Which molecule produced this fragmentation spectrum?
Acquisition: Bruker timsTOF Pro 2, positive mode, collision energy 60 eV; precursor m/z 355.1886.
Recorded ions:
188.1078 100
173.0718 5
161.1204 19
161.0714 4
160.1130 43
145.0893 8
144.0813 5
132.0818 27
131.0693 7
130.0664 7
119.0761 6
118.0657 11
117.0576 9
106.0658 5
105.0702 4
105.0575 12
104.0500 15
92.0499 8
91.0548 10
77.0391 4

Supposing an [M+H]+ ion, M works out to 355.1886 - 1.0073 = 354.1813 Da.
Accurate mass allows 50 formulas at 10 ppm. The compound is C18H22N6O2 (+2.5 ppm, 11 rings plus double bonds).
Product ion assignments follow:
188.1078 C12H14NO+, loss of C6H9N5O
161.1204 C11H15N+, loss of C7H8N5O2
160.1130 C11H14N+, loss of C7H9N5O2
132.0818 C9H10N+, loss of C9H13N5O2
118.0657 C8H8N+, loss of C10H15N5O2
105.0575 C7H7N+, loss of C11H16N5O2
104.0500 C7H6N+, loss of C11H17N5O2
Q: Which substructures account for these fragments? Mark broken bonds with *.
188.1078 *C(=O)c1ccc(N2CCCCC2)cc1
161.1204 *c1ccc(N2CCCCC2)cc1
160.1130 *c1ccc(N2CCCCC2)cc1
Pretty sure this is 1-{1-[4-(piperidin-1-yl)benzoyl]azetidin-3-yl}-1H-1,2,3-triazole-4-carboxamide, C18H22N6O2, SMILES NC(=O)c1cn(C2CN(C(=O)c3ccc(N4CCCCC4)cc3)C2)nn1.
